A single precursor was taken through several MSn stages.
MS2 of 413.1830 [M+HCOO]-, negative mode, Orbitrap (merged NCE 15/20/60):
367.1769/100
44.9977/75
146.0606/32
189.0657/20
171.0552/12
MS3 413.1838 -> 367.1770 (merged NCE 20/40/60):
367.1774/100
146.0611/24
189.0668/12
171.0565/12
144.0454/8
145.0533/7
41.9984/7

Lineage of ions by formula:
C21H25N4O5- -(CH2O2)-> C20H23N4O3-
formula	C20H24N4O3
name	N-[(2S,3S)-2-(1-ethyl-1H-imidazol-2-yl)oxan-3-yl]-2-oxo-1,2,3,4-tetrahydroquinoline-6-carboxamide
smiles	CCn1ccnc1C1OCCCC1NC(=O)c1ccc2c(c1)CCC(=O)N2
